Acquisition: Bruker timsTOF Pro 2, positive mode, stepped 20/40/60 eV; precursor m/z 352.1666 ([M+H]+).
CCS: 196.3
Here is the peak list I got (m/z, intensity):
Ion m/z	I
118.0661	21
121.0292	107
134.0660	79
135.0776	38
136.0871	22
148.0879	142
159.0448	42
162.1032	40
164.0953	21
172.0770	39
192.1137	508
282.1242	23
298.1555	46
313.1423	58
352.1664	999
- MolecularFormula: C20H21N3O3
- Any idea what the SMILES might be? C#CCOc1ccc(C(=O)N(C)c2ccc(N3CCOCC3)nc2)cc1
